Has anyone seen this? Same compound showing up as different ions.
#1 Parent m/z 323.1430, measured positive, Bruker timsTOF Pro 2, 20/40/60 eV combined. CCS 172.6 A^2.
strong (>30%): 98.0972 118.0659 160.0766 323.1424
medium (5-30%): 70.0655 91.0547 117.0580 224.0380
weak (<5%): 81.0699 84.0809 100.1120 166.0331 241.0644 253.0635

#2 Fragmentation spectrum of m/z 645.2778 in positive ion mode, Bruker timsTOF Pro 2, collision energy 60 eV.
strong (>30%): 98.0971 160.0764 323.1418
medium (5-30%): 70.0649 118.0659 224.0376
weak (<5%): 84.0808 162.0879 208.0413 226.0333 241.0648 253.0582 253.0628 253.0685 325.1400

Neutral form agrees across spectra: 322.1357 from 323.1430 as [M+H]+, 322.1353 from 645.2778 as [2M+H]+.
1. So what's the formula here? C16H22N2O3S
2. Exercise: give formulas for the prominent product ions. from the [2M+H]+ precursor, 323.1418 C16H23N2O3S+; 224.0376 C10H10NO3S+; 160.0764 C10H10NO+; 118.0659 C8H8N+; 98.0971 C6H12N+
3. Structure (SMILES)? CC(=O)N1CCc2ccc(S(=O)(=O)N3CCCCCC3)cc21
